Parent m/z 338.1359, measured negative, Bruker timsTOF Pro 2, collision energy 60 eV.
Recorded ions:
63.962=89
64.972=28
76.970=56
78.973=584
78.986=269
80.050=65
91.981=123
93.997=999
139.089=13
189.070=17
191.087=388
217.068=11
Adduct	[M-H]-
Formula	C13H23F2N3O3S
Smiles	C1CN(C(=O)N2CCCCC2CNS(C)(=O)=O)CCC1(F)F
